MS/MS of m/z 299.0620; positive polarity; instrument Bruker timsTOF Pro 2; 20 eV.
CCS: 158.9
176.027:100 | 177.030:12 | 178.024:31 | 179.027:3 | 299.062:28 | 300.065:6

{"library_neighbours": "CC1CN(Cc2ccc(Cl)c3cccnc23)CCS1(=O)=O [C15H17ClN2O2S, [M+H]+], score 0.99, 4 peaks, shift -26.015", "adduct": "[M+H]+", "formula": "C13H15ClN2O2S", "fragments": "176.027 C10H7ClN+", "smiles": "CS(=O)(=O)CCNCc1ccc(Cl)c2cccnc12", "name": "[(5-chloroquinolin-8-yl)methyl](2-methanesulfonylethyl)amine"}
